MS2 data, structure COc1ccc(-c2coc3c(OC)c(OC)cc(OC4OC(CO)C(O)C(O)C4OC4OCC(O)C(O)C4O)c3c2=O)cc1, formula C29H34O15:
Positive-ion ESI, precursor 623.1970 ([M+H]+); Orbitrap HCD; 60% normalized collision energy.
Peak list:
big peaks, > 30 %:
296.0684 [C17H12O5+]; 299.0556
mid-size peaks, 5–30 %:
268.0731 [C16H12O4+]; 271.0605; 329.1025 [C18H17O6+]; 314.0788 [C17H14O6+]; 295.0607 [C17H11O5+]; 240.0785
small peaks, ≤ 5 %:
132.0569
